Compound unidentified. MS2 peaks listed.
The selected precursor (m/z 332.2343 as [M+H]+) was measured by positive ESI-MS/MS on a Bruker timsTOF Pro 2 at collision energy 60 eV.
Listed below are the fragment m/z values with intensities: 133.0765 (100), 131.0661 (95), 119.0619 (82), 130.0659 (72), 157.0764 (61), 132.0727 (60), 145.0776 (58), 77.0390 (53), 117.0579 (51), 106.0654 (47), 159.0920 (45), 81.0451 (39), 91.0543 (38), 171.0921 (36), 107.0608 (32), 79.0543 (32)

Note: [M+H]+ assumed; M = 332.2343 - 1.0073 = 331.2270 Da.
We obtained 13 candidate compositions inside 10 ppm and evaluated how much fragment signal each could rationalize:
C12H29N9S +1.1 ppm, 44%
C19H29N3O2 +3.2 ppm, 83%
C14H27F2N7 -7.8 ppm, 43%
C12H26FN9O +7.8 ppm, 58%
C24H29N -9.0 ppm, 33%
Best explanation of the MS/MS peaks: C19H29N3O2 (+3.2 ppm, RDBE 7).
The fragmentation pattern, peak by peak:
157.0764 C10H9N2+, loss of C9H21NO2
145.0776 C9H9N2+, loss of C10H21NO2
133.0765 C8H9N2+, loss of C11H21NO2
130.0659 C9H8N+, loss of C10H22N2O2
119.0619 C7H7N2+, loss of C12H23NO2
117.0579 C8H7N+, loss of C11H23N2O2
77.0390 C6H5+, loss of C13H25N3O2
Note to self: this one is CCC1(CNC(=O)C2C3CCC2(c2ccnn2CCOC)C3)CC1, C19H29N3O2.
Configuration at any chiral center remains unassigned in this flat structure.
